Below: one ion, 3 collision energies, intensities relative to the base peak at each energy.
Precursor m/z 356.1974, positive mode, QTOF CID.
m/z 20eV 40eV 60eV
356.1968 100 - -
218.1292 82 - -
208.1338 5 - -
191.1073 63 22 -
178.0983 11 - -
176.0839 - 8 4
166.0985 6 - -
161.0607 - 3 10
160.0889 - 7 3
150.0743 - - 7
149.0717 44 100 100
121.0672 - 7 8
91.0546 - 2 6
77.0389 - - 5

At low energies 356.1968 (C20H26N3O3+) dominates the spectrum; 149.0717 (C8H9N2O+) does so at high energies.
Question: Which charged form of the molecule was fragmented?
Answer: [M+H]+
Question: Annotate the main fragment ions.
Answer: 218.1292 C12H16N3O+, 191.1073 C12H15O2+, 178.0983 C9H12N3O+, 149.0717 C8H9N2O+
Question: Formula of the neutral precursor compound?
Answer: C20H25N3O3
Question: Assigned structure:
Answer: COc1ccc(OC)c(C2CCCN2C(=O)c2[nH]nc3c2CCCC3)c1
